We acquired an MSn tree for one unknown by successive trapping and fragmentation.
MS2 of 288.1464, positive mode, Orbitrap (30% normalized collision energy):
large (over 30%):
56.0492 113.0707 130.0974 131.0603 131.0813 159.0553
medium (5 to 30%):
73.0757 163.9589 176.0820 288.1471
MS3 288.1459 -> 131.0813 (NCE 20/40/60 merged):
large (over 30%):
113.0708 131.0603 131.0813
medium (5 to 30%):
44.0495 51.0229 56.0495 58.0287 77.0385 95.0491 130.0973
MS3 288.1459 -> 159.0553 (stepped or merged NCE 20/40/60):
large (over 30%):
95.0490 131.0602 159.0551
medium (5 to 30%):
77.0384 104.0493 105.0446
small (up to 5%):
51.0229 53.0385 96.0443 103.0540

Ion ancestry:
C14H18N5O2+ -(C5H11N3O)-> C9H7N2O+
Ionized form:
[M+H]+
Anyone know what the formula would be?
C14H17N5O2
Write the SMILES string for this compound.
CNC(=O)NC1CN(C(=O)Cc2ccc3cn[nH]c3c2)C1
